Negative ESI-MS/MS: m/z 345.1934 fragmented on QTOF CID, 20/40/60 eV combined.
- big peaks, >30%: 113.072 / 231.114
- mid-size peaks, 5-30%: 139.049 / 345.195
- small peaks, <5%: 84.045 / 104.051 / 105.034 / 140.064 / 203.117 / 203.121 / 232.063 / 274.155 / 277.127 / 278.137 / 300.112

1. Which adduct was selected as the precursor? [M-H]-
2. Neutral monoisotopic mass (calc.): 346.2005
3. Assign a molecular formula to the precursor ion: C18H25N4O3-
4. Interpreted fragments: 231.114 C13H15N2O2-, 203.121 C12H15N2O-, 113.072 C5H9N2O-
5. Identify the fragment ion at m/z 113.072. C5H9N2O-
6. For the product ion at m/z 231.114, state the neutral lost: C5H10N2O
7. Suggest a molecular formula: C18H26N4O3
8. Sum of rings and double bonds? 8
9. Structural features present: amide, lactam, urea, benzene ring
10. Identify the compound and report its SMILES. CCC(C)NC(=O)c1cccc(CNC(=O)N2CCNC(=O)CC2)c1
